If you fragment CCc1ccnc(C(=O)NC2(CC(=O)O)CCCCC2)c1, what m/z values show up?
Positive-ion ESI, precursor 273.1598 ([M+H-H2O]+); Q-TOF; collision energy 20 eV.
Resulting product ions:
81.036 (187)  123.080 (999)  133.077 (41)  151.086 (189)  177.067 (61)  231.150 (577)  273.162 (121)
Collision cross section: 165.3
